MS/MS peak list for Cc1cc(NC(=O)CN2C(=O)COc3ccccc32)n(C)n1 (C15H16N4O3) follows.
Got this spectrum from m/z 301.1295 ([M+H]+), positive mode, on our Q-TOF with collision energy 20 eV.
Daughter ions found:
strong (>30%): 112.0879 [C5H10N3+] 162.0560 [C9H8NO2+] 301.1301 [C15H17N4O3+]
medium (5-30%): 134.0614 [C8H8NO+] 190.0508 [C10H8NO3+]
CCS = 170.7
